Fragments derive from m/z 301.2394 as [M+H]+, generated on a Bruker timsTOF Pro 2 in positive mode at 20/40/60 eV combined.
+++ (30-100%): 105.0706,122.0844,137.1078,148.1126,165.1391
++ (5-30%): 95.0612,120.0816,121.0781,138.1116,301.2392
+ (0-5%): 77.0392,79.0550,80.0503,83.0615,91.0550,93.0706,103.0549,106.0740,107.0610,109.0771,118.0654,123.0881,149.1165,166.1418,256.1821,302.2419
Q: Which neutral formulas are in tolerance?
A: C15H29FN4O (-1.4 ppm), C18H28N4 (+2.4 ppm), C17H33ClN2 (-3.7 ppm), C8H26F2N10 (+3.8 ppm), C15H32N4S (-8.8 ppm); 6 CHNOPSFCl formulas within 10 ppm
Q: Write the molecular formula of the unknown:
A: C18H28N4
Q: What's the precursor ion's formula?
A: C18H29N4+
Q: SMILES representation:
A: CN(C)Cc1ccccc1CNCc1c[nH]nc1C(C)(C)C
